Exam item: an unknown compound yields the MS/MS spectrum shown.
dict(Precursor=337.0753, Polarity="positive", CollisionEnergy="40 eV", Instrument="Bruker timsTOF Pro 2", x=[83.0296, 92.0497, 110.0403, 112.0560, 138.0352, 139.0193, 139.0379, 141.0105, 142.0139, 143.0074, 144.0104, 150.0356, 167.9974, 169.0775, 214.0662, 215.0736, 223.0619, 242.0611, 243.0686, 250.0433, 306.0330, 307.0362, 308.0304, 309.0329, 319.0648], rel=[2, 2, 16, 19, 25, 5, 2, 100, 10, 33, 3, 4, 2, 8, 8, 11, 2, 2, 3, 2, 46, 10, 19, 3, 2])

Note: [M+H]+ assumed; M = 337.0753 - 1.0073 = 336.0680 Da.
Formula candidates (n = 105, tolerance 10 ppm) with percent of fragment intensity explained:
C11H11F3N4O5 -0.4 ppm, 91%
C16H14ClFN2O3 +1.0 ppm, 91%
C15H14FN2O4P +1.5 ppm, 91%
C14H10F2N4O4 +3.0 ppm, 91%
No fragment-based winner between C16H14ClFN2O3 and C11H11F3N4O5; C16H14ClFN2O3 is assigned (+1.0 ppm, RDBE 10).
Annotated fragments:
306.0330 C15H10ClFNO3+, loss of methylamine (CH5N)
214.0662 C13H9FNO+, loss of C3H6ClNO2
150.0356 C8H5FNO+, loss of C8H10ClNO2
141.0105 C7H6ClO+, loss of C9H9FN2O2
138.0352 C7H5FNO+, loss of C9H10ClNO2
112.0560 C6H7FN+, loss of C10H8ClNO3
110.0403 C6H5FN+, loss of C10H10ClNO3
Cleaved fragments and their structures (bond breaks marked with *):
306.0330 *C(=O)c1cc(NC(=O)Cc2ccc(O)cc2Cl)ccc1F
150.0356 *c1ccc(F)c(C(=O)NC)c1
141.0105 *Cc1ccc(O)cc1Cl
112.0560 *Nc1ccc(F)c(*)c1
Taken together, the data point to 5-[2-(2-chloro-4-hydroxyphenyl)acetamido]-2-fluoro-N-methylbenzamide (C16H14ClFN2O3; CNC(=O)c1cc(NC(=O)Cc2ccc(O)cc2Cl)ccc1F).
